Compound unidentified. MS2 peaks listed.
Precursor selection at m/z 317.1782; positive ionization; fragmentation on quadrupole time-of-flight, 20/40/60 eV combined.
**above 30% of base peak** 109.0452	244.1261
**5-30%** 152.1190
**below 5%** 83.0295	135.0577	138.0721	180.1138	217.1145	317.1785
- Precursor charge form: [M+H]+
- formula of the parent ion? C17H22FN4O+
- Signature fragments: 109.0452 = fluorobenzyl
- Formula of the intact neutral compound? C17H21FN4O
- What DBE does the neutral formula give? 9
- Tentative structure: CN(C)C(=O)C1c2cnn(C)c2CCN1Cc1cccc(F)c1
- Chemical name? 5-[(3-fluorophenyl)methyl]-N,N,1-trimethyl-1H,4H,5H,6H,7H-pyrazolo[4,3-c]pyridine-4-carboxamide
